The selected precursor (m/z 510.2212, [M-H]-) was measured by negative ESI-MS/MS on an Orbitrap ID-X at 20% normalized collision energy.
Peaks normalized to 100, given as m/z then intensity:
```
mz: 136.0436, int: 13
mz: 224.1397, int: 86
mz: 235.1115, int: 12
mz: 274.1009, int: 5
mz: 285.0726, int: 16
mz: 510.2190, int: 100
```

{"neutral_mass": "511.2287", "fragments": "285.0726 C12H17N2O2S2-, 224.1397 C11H18N3O2-, 136.0436 C4H10NO2S-", "formula": "C23H37N5O4S2", "rdbe": "8", "groups": "amide; secondary amine; sulfonamide; thioether; benzene ring", "name": "Litronesib", "smiles": "CCNCCS(=O)(=O)NCC1(c2ccccc2)SC(NC(=O)C(C)(C)C)=NN1C(=O)C(C)(C)C"}
